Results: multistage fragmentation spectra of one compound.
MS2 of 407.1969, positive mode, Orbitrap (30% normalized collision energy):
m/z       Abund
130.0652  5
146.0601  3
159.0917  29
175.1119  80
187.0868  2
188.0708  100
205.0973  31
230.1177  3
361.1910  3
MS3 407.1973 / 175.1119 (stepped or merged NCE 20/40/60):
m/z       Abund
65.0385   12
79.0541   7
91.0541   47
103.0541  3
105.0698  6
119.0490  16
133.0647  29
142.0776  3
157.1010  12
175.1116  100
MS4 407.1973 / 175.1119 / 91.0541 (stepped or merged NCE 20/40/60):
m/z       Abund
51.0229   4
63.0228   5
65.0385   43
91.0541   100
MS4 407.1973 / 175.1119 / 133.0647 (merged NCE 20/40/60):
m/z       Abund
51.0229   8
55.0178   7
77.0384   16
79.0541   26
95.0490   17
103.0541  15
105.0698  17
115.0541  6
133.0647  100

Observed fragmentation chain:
C24H27N2O4+, minus C12H12N2O3 gives C12H15O+, minus C5H8O gives C7H7+
C24H27N2O4+, minus C12H12N2O3 gives C12H15O+, minus C3H6 gives C9H9O+
{"adduct": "[M+H]+", "formula": "C24H26N2O4", "smiles": "CC1(C)CCc2cc(CC(=O)NC(Cc3c[nH]c4ccccc34)C(=O)O)ccc2O1", "name": "N-((2,2-dimethyl-3,4-dihydro-2H-1-benzopyran-6-yl)acetyl)-L-tryptophan"}
